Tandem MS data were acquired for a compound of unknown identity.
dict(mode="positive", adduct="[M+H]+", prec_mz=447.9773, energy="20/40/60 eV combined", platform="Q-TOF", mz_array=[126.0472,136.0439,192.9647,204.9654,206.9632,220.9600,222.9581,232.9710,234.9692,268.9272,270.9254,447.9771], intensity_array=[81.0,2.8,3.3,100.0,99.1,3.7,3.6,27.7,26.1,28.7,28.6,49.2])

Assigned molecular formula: C18H11BrFN3O3S
SMILES: O=S(=O)(Nc1nnc(-c2ccc(F)cc2)o1)c1ccc2cc(Br)ccc2c1
